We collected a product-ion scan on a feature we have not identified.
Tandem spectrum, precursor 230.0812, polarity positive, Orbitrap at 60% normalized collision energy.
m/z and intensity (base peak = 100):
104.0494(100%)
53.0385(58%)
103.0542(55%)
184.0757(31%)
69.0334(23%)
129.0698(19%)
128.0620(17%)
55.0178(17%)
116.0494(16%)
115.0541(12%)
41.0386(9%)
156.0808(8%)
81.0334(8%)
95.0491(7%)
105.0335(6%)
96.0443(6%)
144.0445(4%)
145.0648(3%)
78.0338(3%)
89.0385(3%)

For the [M+H]+ case the neutral comes to 230.0812 - 1.0073 = 229.0739 Da.
Tolerance 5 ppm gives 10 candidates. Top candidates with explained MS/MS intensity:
C13H11NO3 +0.1 ppm, 100%
C8H12ClN5O +3.9 ppm, 74%
C7H12N5O2P +4.6 ppm, 92%
C10H12FNO4 -4.9 ppm, 73%
Top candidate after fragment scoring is C13H11NO3 at +0.1 ppm with RDBE 9.
Can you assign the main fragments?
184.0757 C12H10NO+, loss of formic acid (or H2O + CO) (CH2O2)
156.0808 C11H10N+, loss of C2H2O3
144.0445 C9H6NO+, loss of C4H6O2
116.0494 C8H6N+, loss of C5H6O3
96.0443 C5H6NO+, loss of C8H6O2
78.0338 C5H4N+, loss of C8H8O3
41.0386 C3H5+, loss of C10H7NO3
It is 5-CYCLOPROPYL-2-PHENYL-1,3-OXAZOLE-4-CARBOXYLIC ACID, C13H11NO3; SMILES string O=C(O)c1nc(-c2ccccc2)oc1C1CC1.
